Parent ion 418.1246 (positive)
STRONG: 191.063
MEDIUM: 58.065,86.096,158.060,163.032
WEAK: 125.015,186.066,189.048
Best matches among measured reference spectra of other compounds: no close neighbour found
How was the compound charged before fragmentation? [M+H]+
Molecular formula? C20H23N3O3S2
Elemental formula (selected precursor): C20H24N3O3S2+
Which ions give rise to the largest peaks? 191.063 C10H11N2S+, 163.032 C8H7N2S+, 86.096 C5H12N+
Can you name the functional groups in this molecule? amide, sulfone, tertiary amine, benzene ring, thiazole
SMILES: c12ccccc1sc(N(CCCN(C)C)C(=O)CS(=O)(=O)c1ccccc1)n2
Instrument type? Orbitrap ID-X
Which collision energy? 60% (normalized)
